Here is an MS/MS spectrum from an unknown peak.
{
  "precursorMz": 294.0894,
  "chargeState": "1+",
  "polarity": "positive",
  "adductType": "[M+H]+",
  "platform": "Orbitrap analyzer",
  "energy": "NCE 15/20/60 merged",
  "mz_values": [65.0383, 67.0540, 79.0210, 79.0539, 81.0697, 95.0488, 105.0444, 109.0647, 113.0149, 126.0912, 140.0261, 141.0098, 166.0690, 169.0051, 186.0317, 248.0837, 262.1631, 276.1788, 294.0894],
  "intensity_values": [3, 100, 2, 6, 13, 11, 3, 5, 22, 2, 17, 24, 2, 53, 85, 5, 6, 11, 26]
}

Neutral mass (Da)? 293.0819
Precursor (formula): C15H17ClNO3+
Neutral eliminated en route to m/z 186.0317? C7H8O
Which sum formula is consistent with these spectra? C15H16ClNO3
Total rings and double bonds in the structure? 8
Predicted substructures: carboxylic acid, amide, benzene ring, aryl chloride
Enter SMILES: O=C(O)C(NC(=O)CC1C=CCC1)c1ccc(Cl)cc1
